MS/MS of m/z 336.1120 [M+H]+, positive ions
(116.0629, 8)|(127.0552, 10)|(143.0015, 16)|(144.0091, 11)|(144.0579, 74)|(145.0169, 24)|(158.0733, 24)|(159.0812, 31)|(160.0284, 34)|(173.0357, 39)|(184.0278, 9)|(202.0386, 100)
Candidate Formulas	C8H16F3N5O6 (-1.6 ppm), C16H18ClN3O3 (+3.1 ppm), C9H20F2N3O6P (-3.1 ppm), C11H15F6N3O2 (-6.3 ppm), C12H19F5NO2P (-7.9 ppm); 74 CHNOPSFCl formulas within 10 ppm
Formula	C16H18ClN3O3
Fragments	202.0386 C7H9ClN3O2+, 184.0278 C7H7ClN3O+, 160.0284 C5H7ClN3O+, 159.0812 C11H11O+, 145.0169 C5H6ClN2O+, 143.0015 C5H4ClN2O+, 127.0552 C10H7+, 116.0629 C9H8+
Groups	alcohol; methoxy; benzene ring; pyrrolidine; pyrimidine; aryl chloride
Smiles	N1(c2nc(OC)ncc2Cl)CC(O)CC1c1cccc(OC)c1
Name	1-(5-chloro-2-methoxypyrimidin-4-yl)-5-(3-methoxyphenyl)pyrrolidin-3-ol
Instrument	Bruker timsTOF Pro 2
Collision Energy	40 eV
Ccs	173.1
